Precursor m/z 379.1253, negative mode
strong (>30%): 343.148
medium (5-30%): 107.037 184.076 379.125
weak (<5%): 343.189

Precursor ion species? [M+Cl]-. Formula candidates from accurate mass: C19H24N2O2S (+0.1 ppm), C17H18F2N6 (-0.6 ppm), C11H26ClFN6OS (-0.7 ppm), C15H27ClF2O4 (-2.0 ppm); 31 CHNOPSFCl formulas within 5 ppm. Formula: C19H24N2O2S. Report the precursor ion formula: C19H24ClN2O2S-. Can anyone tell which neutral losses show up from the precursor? ClH (hydrogen chloride) to 343.148. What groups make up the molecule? aniline nitrogen, benzene ring. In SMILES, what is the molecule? CC(C)OCCCNC(=S)Nc1ccc(Oc2ccccc2)cc1. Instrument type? Orbitrap ID-X. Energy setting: NCE 15/20/60 merged.
